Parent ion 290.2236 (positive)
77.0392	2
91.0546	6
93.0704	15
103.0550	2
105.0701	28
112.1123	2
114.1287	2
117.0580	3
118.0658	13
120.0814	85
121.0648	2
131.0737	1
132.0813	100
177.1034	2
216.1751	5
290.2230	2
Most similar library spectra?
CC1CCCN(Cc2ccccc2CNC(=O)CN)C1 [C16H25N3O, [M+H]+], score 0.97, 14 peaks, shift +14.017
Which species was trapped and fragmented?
[M+H]+
Neutral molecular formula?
C17H27N3O
Which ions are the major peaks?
132.0813 C9H10N+, 120.0814 C8H10N+, 105.0701 C8H9+
In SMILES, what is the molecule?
CC1CC(C)CN(Cc2ccccc2CNC(=O)CN)C1
Which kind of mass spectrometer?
Bruker timsTOF Pro 2
CE:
40 eV
Collision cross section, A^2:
170.1
